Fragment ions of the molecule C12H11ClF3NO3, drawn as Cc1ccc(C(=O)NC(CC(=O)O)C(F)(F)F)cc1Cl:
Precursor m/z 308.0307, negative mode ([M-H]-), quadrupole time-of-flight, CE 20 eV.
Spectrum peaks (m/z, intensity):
139.001[16] C4H2F3O2-
168.022[100] C8H7ClNO-
204.022[3] C11H7ClNO-
224.028[17] C11H8ClFNO-
244.035[83] C11H9ClF2NO-
264.041[3] C11H10ClF3NO-
308.031[65] C12H10ClF3NO3-
CCS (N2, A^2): 164.9
